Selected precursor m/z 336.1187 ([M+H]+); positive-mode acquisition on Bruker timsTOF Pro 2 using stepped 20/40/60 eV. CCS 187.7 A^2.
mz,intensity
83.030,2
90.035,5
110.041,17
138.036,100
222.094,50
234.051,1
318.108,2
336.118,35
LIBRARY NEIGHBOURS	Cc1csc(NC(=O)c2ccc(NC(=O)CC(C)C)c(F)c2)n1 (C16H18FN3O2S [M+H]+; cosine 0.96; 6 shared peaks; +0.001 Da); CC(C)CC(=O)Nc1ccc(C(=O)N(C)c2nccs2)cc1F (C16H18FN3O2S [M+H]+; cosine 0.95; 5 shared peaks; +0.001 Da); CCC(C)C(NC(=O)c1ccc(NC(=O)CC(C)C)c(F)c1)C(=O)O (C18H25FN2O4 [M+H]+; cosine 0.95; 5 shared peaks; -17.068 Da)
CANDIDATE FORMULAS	C16H18FN3O2S (+3.1 ppm), C15H20ClF2NO3 (+4.3 ppm), C9H22ClN3O8 (+5.6 ppm), C9H21ClF2N5O2P (+7.4 ppm), C17H19FNO3P (+8.3 ppm); 69 CHNOPSFCl formulas within 10 ppm
FORMULA	C16H18FN3O2S
SMILES	Cc1cnc(NC(=O)c2ccc(NC(=O)CC(C)C)c(F)c2)s1
